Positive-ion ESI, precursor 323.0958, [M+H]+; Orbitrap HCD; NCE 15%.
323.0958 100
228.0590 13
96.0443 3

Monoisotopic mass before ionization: 322.0888
Formulas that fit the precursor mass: C17H14N4OS (-1.0 ppm), C14H12F2N4O3 (+2.4 ppm), C11H17Cl2FN6 (+2.9 ppm); 34 CHNOPSFCl formulas within 5 ppm
Formula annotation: C17H14N4OS
Resolved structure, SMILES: Cc1ocnc1CNc1ncnc2sc(-c3ccccc3)cc12
